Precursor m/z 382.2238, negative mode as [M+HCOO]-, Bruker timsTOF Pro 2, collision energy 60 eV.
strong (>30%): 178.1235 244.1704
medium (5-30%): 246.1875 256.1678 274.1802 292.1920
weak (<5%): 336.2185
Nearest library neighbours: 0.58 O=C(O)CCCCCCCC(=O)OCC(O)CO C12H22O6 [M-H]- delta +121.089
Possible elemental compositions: C19H31NO4 (+0.9 ppm), C14H32ClN5O2 (+3.4 ppm), C13H32N5O3P (+3.9 ppm), C17H36FNS2 (-5.1 ppm); 16 CHNOPSFCl formulas within 10 ppm
Neutral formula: C19H31NO4
Exercise: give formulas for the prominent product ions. 246.1875 C16H24NO-, 244.1704 C16H22NO-, 178.1235 C11H16NO-
What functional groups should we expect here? amide; alcohol
Structure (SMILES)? O=C(NCC1(OCCO)CCOCC1)C12CC3CC(CC(C3)C1)C2
